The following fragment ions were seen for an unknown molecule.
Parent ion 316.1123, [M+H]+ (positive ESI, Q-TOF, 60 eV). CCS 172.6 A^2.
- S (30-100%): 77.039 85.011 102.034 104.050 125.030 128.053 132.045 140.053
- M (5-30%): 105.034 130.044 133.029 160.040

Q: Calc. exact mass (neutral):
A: 315.1041
Q: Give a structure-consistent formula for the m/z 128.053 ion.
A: C6H10NS+
Q: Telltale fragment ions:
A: 77.039 = phenyl
Q: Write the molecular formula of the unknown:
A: C16H17N3O2S
Q: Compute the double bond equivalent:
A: 10
Q: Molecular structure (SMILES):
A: c1cccc2onc(CC(=O)NCCc3csc(CC)n3)c12
